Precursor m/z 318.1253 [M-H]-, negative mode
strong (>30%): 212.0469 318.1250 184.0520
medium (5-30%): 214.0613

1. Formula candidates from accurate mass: C12H17N9S (-0.6 ppm), C10H19FN7O2P (+1.2 ppm), C19H17N3O2 (+1.6 ppm), C17H22NO3P (-3.6 ppm), C11H24ClF2N3OS (+9.1 ppm); 44 CHNOPSFCl formulas within 10 ppm
2. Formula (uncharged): C19H17N3O2
3. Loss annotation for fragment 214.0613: C8H8
4. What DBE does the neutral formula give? 13
5. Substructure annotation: amide, benzene ring, pyridine
6. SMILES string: CC(Oc1ccc(C(=O)Nc2ccncc2)cn1)c1ccccc1
7. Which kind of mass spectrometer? Bruker timsTOF Pro 2
8. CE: 20/40/60 eV combined
9. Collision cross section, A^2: 187.2
